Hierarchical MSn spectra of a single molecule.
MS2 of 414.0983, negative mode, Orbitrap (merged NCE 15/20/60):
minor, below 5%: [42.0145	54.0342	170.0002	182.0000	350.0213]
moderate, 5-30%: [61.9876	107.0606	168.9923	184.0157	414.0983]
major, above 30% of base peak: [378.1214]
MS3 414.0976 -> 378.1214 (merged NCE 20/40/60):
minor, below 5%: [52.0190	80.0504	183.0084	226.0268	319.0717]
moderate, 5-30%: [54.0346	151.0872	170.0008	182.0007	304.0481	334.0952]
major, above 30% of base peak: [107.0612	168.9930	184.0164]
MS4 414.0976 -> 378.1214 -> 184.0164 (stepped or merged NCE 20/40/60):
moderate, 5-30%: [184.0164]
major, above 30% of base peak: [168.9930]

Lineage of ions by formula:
C18H22Cl2N3O4- -(ClH)-> C18H21ClN3O4- -(C10H14N2O2)-> C8H7ClNO2-
Adduct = [M+Cl]-
Formula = C18H22ClN3O4
Smiles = COc1cc(CNC(=O)c2n[nH]c3c2CC(C)OC3C)cc(Cl)c1OC
